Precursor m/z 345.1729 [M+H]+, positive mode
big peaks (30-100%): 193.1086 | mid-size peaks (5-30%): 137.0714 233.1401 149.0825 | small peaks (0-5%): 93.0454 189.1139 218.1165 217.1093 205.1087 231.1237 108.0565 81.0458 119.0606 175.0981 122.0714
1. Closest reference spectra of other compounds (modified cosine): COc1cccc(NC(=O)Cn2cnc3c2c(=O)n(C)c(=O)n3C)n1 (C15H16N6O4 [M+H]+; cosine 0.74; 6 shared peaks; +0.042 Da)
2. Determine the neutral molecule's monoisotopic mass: 344.1649
3. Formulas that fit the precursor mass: C19H25N2O2P (+0.8 ppm), C18H21FN4O2 (+2.2 ppm), C21H28S2 (+6.9 ppm); 54 CHNOPSFCl formulas within 10 ppm
4. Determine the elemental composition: C18H21FN4O2
5. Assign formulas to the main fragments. 233.1401 C12H17N4O+, 193.1086 C9H13N4O+, 149.0825 C7H9N4+
6. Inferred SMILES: Fc1cccc(OC2CCN(c3cc(N4CCOCC4)ncn3)C2)c1
7. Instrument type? Bruker timsTOF Pro 2
8. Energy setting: 60 eV
9. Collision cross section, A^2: 187.6
